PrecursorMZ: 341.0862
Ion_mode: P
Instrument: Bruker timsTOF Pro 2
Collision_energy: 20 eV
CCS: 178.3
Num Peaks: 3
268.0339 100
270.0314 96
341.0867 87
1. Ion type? [M+H]+
2. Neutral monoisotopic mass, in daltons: 340.0786
3. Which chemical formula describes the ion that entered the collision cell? C15H22BrN2O2+
4. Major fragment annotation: 268.0339 C12H15BrNO+
5. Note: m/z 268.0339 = C12H15BrNO+
6. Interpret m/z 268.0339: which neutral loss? C3H7NO
7. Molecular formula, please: C15H21BrN2O2
8. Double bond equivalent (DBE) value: 6
9. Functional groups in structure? amide; tertiary amine; benzene ring; piperidine; aryl bromide
10. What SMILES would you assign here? CNC(=O)CCN1CCC(Oc2cccc(Br)c2)CC1
11. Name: 3-[4-(3-bromophenoxy)piperidin-1-yl]-N-methylpropanamide
